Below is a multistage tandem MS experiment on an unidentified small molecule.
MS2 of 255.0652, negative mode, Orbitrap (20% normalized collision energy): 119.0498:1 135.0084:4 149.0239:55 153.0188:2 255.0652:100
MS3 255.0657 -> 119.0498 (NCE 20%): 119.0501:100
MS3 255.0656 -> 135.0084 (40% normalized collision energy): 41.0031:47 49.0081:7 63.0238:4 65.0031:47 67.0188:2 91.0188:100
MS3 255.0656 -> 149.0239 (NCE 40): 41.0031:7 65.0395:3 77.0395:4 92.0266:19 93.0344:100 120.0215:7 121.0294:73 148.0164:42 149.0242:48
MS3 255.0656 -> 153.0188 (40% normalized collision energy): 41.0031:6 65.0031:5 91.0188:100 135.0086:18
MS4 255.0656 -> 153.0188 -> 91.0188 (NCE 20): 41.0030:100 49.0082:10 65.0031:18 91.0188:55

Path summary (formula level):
C15H11O4- -(C7H4O3)-> C8H7O-
C15H11O4- -(C8H8O)-> C7H3O3-
C15H11O4- -(C7H6O)-> C8H5O3-
1. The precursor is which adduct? [M-H]-
2. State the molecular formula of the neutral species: C15H12O4
3. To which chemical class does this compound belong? Phenylpropanoids and polyketides > Isoflavonoids > Isoflavans
4. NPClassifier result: Shikimates and Phenylpropanoids; Isoflavonoids; Isoflavanones
5. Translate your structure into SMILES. O=C1c2ccc(O)cc2OCC1c1ccc(O)cc1
6. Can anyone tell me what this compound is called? dihydrodaidzein
7. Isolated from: Pericopsis mooniana, Glycyrrhiza uralensis
